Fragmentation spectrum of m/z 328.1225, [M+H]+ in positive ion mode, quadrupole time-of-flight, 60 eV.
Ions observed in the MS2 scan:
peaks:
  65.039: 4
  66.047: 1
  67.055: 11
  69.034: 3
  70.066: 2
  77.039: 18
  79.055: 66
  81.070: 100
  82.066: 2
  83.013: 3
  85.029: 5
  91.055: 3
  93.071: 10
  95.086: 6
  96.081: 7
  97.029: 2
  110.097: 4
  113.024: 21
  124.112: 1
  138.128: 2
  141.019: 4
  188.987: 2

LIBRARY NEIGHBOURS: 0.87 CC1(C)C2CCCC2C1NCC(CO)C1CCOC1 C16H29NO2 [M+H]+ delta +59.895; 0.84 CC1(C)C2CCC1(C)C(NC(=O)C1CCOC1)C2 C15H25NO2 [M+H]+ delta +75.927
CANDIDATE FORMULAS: C10H16F3N5O4 (-0.7 ppm), C15H21NO5S (+3.6 ppm), C13H23F2NO2S2 (+4.3 ppm), C16H14FN5O2 (+6.3 ppm); 46 CHNOPSFCl formulas within 10 ppm
FORMULA: C15H21NO5S
FRAGMENTS: 113.024 C5H5O3+, 81.070 C6H9+, 79.055 C6H7+, 77.039 C6H5+, 67.055 C5H7+
SMILES: COC(=O)c1coc(S(=O)(=O)N2CCCC3(CCCC3)C2)c1
